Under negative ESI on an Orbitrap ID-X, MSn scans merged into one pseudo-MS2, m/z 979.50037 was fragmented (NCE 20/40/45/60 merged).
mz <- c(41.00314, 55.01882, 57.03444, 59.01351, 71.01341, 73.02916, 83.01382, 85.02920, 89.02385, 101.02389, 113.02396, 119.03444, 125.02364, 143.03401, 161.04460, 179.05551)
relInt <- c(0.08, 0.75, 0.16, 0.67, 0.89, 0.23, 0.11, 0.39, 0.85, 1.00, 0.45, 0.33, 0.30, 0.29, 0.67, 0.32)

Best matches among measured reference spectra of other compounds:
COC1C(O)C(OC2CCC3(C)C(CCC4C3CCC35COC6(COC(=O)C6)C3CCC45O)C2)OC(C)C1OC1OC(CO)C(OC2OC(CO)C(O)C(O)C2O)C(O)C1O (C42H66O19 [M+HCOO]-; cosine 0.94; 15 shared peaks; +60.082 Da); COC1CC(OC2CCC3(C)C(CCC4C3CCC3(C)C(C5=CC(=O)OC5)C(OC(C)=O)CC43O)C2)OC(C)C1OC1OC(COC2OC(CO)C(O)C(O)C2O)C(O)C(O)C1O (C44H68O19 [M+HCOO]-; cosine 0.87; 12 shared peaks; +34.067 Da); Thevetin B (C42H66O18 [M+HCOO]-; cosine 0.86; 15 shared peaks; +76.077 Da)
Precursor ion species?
[M+Cl]-
Monoisotopic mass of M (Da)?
944.5345
MolecularFormula:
C48H80O18
Major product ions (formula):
101.02389 C4H5O3-; 89.02385 C3H5O3-; 71.01341 C3H3O2-
Structure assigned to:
Nepasaikosaponin k
Structure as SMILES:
CC1OC(OC2C(COC3OC(CO)C(O)C(O)C3O)OC(OC3CCC4(C)C(CCC5(C)C4CC=C4C6CC(C)(C)CCC6(CO)C(O)CC45C)C3(C)CO)C(O)C2O)C(O)C(O)C1O
